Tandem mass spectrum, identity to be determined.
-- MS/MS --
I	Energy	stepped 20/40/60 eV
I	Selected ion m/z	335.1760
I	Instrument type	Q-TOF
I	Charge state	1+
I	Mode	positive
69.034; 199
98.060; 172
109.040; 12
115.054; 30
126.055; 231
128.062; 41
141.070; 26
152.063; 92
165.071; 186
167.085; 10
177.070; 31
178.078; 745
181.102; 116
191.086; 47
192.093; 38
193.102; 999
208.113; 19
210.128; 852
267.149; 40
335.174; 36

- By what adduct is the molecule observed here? [M+H]+
- Give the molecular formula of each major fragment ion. 210.128 C15H16N+, 193.102 C15H13+, 178.078 C14H10+
- Note: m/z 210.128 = C15H16N+
- For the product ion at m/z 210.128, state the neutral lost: C6H7NO2
- Top-ranked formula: C21H22N2O2
- Please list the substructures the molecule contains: amide; benzene ring
- Which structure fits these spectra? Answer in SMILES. O=C(NCC(=O)N1CC=C(c2cccc3ccccc23)CC1)C1CC1
